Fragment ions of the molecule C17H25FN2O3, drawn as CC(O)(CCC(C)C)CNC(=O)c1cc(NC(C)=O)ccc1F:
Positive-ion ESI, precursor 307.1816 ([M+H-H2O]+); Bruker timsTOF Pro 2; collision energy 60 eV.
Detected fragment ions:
**Major** 83.0297 110.0408 [C6H5FN+]
**Moderate** 90.0346 124.0546 [C7H7FN+] 139.0216 152.0499 180.0444
**Minor** 97.0452 [C6H6F+] 104.0519 111.0240 181.0535 [C9H8FNO2+]
CCS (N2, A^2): 184.3
